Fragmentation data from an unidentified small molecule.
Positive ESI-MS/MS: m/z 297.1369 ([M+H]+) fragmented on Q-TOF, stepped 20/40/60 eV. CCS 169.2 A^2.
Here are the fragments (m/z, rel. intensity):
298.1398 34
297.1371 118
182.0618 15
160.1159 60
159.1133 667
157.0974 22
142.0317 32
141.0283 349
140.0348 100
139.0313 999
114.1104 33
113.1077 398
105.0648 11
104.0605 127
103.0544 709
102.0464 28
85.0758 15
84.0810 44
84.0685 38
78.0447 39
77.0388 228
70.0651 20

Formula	C15H21ClN2O2
Groups	carboxylic acid, tertiary amine, benzene ring, piperazine, aryl chloride
Smiles	CC(C(=O)O)N1CCN(C(C)c2ccc(Cl)cc2)CC1
